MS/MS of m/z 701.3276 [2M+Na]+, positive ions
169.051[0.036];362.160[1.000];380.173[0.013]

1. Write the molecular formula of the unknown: C18H21N5O2
2. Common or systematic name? 5-cyclohexyl-3-{[4-(2-methoxyphenyl)-1H-1,2,3-triazol-1-yl]methyl}-1,2,4-oxadiazole
3. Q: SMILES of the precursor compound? COc1ccccc1-c1cn(Cc2noc(C3CCCCC3)n2)nn1
4. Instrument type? Bruker timsTOF Pro 2
5. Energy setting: stepped 20/40/60 eV
6. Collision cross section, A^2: 258.8
